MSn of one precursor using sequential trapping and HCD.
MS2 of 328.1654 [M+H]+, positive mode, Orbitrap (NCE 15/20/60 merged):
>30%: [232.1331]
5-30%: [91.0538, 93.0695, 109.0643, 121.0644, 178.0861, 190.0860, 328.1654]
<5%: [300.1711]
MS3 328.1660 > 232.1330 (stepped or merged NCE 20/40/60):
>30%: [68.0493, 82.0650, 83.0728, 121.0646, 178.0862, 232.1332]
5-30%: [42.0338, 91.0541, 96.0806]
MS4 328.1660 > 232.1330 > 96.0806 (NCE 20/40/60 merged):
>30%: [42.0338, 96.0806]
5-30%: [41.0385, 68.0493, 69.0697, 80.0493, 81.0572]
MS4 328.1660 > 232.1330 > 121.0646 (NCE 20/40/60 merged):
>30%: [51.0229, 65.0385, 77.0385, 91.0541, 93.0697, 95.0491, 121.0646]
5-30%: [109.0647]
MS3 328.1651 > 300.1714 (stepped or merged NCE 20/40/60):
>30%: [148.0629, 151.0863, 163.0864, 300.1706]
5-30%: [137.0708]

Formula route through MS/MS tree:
C18H22N3O3+ -(C4H4N2O)-> C14H18NO2+ -(C8H8O2)-> C6H10N+
C18H22N3O3+ -(C4H4N2O)-> C14H18NO2+ -(C6H9NO)-> C8H9O+
C18H22N3O3+ -(CO)-> C17H22N3O2+
formula: C18H21N3O3
smiles: Cc1cccc(OCC(=O)N2CCC(Oc3cnccn3)CC2)c1
